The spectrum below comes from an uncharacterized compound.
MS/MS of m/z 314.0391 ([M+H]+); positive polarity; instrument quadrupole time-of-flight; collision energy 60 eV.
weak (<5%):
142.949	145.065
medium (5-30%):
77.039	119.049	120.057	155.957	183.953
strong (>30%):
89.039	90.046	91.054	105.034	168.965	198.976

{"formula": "C13H16BrNO3", "smiles": "COc1cc(Br)cc(CNC(=O)C2(O)CCC2)c1"}
